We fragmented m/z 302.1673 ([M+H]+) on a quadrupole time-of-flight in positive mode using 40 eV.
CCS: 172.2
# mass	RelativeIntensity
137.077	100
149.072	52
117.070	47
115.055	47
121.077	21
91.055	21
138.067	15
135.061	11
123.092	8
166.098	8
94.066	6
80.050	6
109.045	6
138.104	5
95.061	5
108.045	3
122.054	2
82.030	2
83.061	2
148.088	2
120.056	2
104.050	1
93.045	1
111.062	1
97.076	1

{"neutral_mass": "301.1590", "candidate_formulas": "C19H24ClN (+1.0 ppm), C9H22ClF2N7 (+2.3 ppm), C17H20FN3O (+3.3 ppm), C13H26ClF2NO2 (-6.6 ppm); 20 CHNOPSFCl formulas within 10 ppm", "formula": "C17H20FN3O", "precursor_ion": "C17H21FN3O+", "fragments": "149.072 C8H9N2O+, 137.077 C9H10F+, 117.070 C9H9+", "smiles": "Cc1ccc(C(C)NC(=O)c2cn(C)nc2C2CC2)cc1F", "name": "3-cyclopropyl-N-[(1R)-1-(3-fluoro-4-methylphenyl)ethyl]-1-methyl-1H-pyrazole-4-carboxamide"}
